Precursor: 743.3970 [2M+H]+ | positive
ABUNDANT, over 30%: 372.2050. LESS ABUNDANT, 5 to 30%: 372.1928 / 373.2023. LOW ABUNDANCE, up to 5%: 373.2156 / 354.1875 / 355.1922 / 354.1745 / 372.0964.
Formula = C19H25N5O3
Instrument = Bruker timsTOF Pro 2
Collision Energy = 40 eV
Ccs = 275.9
